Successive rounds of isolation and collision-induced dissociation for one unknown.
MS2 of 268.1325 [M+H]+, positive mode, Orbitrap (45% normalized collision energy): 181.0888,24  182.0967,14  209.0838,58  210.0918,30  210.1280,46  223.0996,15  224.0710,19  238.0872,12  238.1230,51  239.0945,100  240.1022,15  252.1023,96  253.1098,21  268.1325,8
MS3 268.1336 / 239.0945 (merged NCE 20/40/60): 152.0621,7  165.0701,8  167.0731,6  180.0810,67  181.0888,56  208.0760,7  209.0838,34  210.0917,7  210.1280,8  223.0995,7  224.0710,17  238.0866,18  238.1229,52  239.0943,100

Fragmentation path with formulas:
C17H18NO2+, minus C2H5 gives C15H13NO2+
So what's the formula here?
C17H17NO2
Structure, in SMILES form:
CCc1cccc2c1N(C)Cc1cc3c(cc1-2)OCO3
Name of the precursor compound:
HLY78
